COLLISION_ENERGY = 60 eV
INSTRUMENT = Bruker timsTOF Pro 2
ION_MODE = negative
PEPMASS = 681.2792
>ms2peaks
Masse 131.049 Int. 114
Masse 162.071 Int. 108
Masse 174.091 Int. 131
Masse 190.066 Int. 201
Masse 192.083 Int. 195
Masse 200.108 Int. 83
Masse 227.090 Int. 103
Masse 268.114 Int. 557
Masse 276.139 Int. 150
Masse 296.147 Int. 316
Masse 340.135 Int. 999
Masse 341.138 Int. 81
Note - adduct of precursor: [2M-H]-. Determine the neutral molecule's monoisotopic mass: 341.1427. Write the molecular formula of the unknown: C20H20FNO3. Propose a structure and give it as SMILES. O=C(O)c1ccc(CCC(=O)N2CCCC2c2ccc(F)cc2)cc1.
